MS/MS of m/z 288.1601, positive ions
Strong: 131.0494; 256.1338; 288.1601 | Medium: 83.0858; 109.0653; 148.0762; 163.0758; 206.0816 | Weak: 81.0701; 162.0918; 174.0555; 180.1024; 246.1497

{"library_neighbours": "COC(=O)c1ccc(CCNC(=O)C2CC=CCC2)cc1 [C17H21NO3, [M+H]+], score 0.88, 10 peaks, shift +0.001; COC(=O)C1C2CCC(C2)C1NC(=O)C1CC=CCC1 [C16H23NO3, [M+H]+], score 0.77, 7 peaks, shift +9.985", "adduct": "[M+H]+", "formula": "C17H21NO3", "smiles": "COC(=O)c1ccc(CCNC(=O)CC2C=CCC2)cc1", "instrument": "Bruker timsTOF Pro 2", "collision_energy": "20 eV", "ccs": "169.6"}
